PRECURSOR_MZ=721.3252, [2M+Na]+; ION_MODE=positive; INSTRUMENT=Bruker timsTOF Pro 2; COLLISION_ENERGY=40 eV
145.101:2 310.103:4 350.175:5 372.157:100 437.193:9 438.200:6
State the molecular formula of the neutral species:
C22H23NO3
Annotated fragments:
372.157 C22H23NNaO3+
Which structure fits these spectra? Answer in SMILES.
O=C(c1ccc(C(=O)O)cc1)N(C1CC1)C1CC(c2ccccc2C)C1
Known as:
4-{cyclopropyl[3-(2-methylphenyl)cyclobutyl]carbamoyl}benzoic acid
